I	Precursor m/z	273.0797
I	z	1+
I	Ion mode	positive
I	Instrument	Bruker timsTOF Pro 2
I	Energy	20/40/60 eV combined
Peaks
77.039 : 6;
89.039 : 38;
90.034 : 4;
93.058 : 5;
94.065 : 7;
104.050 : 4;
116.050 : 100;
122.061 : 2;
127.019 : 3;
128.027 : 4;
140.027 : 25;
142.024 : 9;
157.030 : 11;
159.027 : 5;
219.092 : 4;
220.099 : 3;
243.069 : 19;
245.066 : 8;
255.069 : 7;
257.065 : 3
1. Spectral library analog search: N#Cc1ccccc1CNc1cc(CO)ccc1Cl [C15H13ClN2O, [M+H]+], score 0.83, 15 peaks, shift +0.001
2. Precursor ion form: [M+H]+
3. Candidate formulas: C10H10F2N4O3 (+1.2 ppm), C15H13ClN2O (+2.9 ppm), C9H14F2O7 (+6.1 ppm), C13H17FOS2 (+7.1 ppm); 32 CHNOPSFCl formulas within 10 ppm
4. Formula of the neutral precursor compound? C15H13ClN2O
5. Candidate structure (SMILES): N#Cc1cccc(CNc2cc(CO)ccc2Cl)c1
